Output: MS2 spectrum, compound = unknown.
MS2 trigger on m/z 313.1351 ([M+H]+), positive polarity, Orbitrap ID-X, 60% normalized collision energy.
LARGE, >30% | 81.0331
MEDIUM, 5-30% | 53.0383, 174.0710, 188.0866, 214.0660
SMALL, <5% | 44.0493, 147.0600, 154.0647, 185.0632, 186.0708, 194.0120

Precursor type [M+H]+; M(neutral) = 313.1351 - 1.0073 = 312.1278 Da.
Taking C18H17FN2O2 from the 22 candidates at 5 ppm (+1.3 ppm error, RDBE 11).
Explaining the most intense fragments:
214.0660 C13H9FNO+, loss of C5H9NO
174.0710 C11H9FN+, loss of C7H9NO2
81.0331 C5H5O+, loss of C13H13FN2O
53.0383 C4H5+, loss of C14H13FN2O2
44.0493 C2H6N+, loss of C16H12FNO2
Which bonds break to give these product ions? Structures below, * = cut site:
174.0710 *Cc1cccn1-c1ccc(F)cc1
81.0331 *Cc1ccco1
The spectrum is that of 2-[1-(4-FLUOROPHENYL)-1H-PYRROL-2-YL]-N-[(FURAN-2-YL)METHYL]-N-METHYLACETAMIDE, C18H17FN2O2, SMILES CN(Cc1ccco1)C(=O)Cc1cccn1-c1ccc(F)cc1.
